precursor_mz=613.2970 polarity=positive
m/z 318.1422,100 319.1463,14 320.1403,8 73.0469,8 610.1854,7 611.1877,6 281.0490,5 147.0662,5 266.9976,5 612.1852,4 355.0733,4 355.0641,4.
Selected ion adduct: [2M+Na]+. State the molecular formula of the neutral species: C14H21N3O4. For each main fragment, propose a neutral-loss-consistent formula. 318.1422 C14H21N3NaO4+. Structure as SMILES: CCOC(=O)C1CCCN(C(=O)CCc2nc(C)no2)C1. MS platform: Bruker timsTOF Pro 2. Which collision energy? stepped 20/40/60 eV. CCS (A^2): 229.7.
